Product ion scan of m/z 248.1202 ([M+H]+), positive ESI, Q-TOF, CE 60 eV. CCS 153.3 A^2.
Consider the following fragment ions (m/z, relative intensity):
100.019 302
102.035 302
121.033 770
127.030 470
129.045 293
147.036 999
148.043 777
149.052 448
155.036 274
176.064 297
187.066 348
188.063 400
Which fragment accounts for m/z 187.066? C11H8FN2+. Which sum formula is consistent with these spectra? C13H14FN3O. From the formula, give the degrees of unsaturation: 8. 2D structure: Fc1cccc2c(NCC3CCCO3)ncnc12.
